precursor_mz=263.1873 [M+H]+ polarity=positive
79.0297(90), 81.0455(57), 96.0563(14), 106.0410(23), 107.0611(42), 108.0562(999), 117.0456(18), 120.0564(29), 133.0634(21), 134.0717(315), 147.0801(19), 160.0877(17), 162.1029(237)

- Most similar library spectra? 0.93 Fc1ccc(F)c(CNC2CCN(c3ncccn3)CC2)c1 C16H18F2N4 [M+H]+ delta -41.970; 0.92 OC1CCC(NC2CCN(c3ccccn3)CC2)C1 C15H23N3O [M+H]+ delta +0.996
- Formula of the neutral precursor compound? C14H22N4O
- Precursor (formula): C14H23N4O+
- Annotation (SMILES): CC1CN(C2CCN(c3cnccn3)CC2)CCO1
- Which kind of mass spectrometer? Bruker timsTOF Pro 2
- CE: 40 eV
- Collision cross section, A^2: 159.2
